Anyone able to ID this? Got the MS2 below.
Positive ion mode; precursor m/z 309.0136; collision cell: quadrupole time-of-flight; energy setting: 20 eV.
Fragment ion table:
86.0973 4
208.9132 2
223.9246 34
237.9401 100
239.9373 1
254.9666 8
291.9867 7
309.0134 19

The [M+H]+ assignment implies a neutral mass of 309.0136 - 1.0073 = 308.0063 Da.
Formula: C10H13ClN2O3S2, +2.3 ppm, RDBE 5 (one of 84 candidates at 10 ppm).
What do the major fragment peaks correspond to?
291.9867 C10H11ClNO3S2+, loss of ammonia (H3N)
254.9666 C6H8ClN2O3S2+, loss of C4H6
237.9401 C6H5ClNO3S2+, loss of C4H9N
223.9246 C5H3ClNO3S2+, loss of C5H11N
86.0973 C5H12N+, loss of C5H2ClNO3S2
Structural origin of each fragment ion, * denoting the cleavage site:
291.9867 *S(=O)(=O)c1sc(Cl)cc1C(=O)N(C)CC1CC1
254.9666 *N(C)C(=O)c1cc(Cl)sc1S(N)(=O)=O
237.9401 *N(C)C(=O)c1cc(Cl)sc1S(*)(=O)=O
223.9246 *C(=O)c1cc(Cl)sc1S(N)(=O)=O
This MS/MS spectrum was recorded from c1(C(=O)N(C)CC2CC2)cc(Cl)sc1S(N)(=O)=O, which has the formula C10H13ClN2O3S2.
